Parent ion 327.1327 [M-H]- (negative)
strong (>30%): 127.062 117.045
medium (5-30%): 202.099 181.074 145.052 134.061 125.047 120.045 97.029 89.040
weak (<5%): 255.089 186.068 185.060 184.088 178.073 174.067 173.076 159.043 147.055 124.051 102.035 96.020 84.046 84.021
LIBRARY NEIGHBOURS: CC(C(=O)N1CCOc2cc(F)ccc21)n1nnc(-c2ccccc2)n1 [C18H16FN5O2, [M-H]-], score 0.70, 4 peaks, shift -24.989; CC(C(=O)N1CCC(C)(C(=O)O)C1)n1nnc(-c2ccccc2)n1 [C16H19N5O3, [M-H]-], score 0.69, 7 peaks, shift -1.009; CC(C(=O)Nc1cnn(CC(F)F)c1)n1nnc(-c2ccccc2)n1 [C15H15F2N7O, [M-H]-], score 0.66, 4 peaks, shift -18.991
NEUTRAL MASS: 328.1396
FORMULA: C14H16N8O2
FRAGMENTS: 181.074 C7H9N4O2-; 145.052 C7H5N4-; 127.062 C4H7N4O-; 125.047 C4H5N4O-; 84.046 C4H6NO-
GROUPS: amide; benzene ring
SMILES: CN(Cc1n[nH]c(=O)[nH]1)C(=O)C(C)n1nnc(-c2ccccc2)n1
INSTRUMENT: Bruker timsTOF Pro 2
COLLISION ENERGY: 40 eV
CCS: 185.3
